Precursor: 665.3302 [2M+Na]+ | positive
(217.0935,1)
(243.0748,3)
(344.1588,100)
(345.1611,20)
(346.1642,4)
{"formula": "C16H23N3O4", "fragments": "344.1588 C16H23N3NaO4+", "smiles": "CC(=O)Nc1cccc(OCCNC(=O)NC2CCOCC2)c1", "instrument": "Bruker timsTOF Pro 2", "collision_energy": "stepped 20/40/60 eV", "ccs": "249.2"}
